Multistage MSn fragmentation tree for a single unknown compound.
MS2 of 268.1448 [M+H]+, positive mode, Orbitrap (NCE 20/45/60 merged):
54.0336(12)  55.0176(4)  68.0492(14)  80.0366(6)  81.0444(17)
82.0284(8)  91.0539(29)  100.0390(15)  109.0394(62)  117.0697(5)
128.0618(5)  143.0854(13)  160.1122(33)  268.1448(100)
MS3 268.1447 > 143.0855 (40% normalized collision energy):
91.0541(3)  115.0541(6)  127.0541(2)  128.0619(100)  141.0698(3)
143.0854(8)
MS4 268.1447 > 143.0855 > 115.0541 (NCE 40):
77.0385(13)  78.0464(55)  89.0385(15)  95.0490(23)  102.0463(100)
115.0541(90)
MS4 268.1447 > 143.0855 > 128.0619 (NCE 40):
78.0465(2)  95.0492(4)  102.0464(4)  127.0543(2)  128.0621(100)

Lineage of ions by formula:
C16H18N3O+ -(C5H7N3O)-> C11H11+ -(C2H4)-> C9H7+
C16H18N3O+ -(C5H7N3O)-> C11H11+ -(CH3)-> C10H8+
Q: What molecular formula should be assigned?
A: C16H17N3O
Q: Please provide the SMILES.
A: O=C(c1ccnnc1)N1CCC(Cc2ccccc2)C1
